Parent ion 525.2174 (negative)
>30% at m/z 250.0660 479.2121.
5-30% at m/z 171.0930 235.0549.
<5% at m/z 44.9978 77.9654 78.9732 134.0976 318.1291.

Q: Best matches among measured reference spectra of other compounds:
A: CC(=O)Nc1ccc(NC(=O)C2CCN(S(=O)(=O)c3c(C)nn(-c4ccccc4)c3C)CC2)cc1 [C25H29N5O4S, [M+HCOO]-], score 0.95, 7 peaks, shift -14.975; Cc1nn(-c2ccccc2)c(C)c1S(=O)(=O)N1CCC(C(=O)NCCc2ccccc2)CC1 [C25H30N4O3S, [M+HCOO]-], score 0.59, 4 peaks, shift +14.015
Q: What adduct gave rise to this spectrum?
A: [M+HCOO]-
Q: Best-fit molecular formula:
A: C26H32N4O3S
Q: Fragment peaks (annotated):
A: 479.2121 C26H31N4O3S-, 235.0549 C11H11N2O2S-, 171.0930 C11H11N2-, 134.0976 C9H12N-, 78.9732 HNO2S-
Q: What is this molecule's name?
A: 1-[(3,5-DIMETHYL-1-PHENYL-1H-PYRAZOL-4-YL)SULFONYL]-N-(2,4,6-TRIMETHYLPHENYL)PIPERIDINE-4-CARBOXAMIDE
Q: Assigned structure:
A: Cc1cc(C)c(NC(=O)C2CCN(S(=O)(=O)c3c(C)nn(-c4ccccc4)c3C)CC2)c(C)c1
Q: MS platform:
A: Orbitrap ID-X, MSn scans merged into one pseudo-MS2
Q: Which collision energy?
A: NCE 15/20/40/60 merged
